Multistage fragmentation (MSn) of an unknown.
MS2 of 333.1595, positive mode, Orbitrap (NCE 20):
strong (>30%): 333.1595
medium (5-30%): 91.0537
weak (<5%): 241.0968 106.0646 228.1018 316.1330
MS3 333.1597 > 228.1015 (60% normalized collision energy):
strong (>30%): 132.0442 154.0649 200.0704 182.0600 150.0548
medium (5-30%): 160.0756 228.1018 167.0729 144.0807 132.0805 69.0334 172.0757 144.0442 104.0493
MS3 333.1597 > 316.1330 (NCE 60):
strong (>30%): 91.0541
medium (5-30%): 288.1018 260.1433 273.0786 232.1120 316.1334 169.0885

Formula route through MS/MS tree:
C21H21N2O2+ -(H3N)-> C21H18NO2+
Adduct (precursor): [M+H]+
Predicted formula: C21H20N2O2
Proposed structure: CC(=NCc1ccccc1)c1c(O)c2cccc3c2n(c1=O)CCC3
